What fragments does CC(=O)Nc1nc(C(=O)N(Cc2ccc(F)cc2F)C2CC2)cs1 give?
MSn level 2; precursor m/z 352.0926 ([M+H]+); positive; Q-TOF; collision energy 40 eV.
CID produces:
126.9965	188
127.0358	999
169.0071	125
227.0453	49
253.0246	20
Ion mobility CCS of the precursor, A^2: 177.1
